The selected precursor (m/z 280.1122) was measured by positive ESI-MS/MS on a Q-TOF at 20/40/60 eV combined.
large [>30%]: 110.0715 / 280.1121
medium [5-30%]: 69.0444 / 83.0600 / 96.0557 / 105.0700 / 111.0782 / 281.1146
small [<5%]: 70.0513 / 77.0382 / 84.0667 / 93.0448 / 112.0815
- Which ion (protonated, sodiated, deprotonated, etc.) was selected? [M+H]+
- Formula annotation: C13H17N3O2S
- SMILES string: Cc1ccc(S(=O)(=O)N(C)c2cnn(C)c2)cc1C
